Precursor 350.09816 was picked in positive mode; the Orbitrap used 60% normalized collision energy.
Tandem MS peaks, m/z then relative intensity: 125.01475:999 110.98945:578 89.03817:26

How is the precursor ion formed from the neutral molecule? [M+H]+. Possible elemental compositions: C18H20ClNO2S (+1.6 ppm), C17H20NO3PS (+2.1 ppm), C10H16ClN7O5 (+2.1 ppm), C15H18ClF2NO4 (+4.7 ppm), C27H11N (+5.0 ppm); 47 CHNOPSFCl formulas within 5 ppm. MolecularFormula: C18H20ClNO2S. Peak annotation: 125.01475 C7H6Cl+; 110.98945 C5H3OS+. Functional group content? amide, benzene ring, piperidine, thiophene, aryl chloride. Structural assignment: O=C(c1ccsc1)N1CCC(COCc2ccc(Cl)cc2)CC1.
